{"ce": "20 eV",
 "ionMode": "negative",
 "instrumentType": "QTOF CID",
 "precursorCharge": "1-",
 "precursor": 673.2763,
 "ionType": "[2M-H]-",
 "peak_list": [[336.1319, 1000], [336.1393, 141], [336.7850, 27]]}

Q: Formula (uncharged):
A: C17H18F3N3O
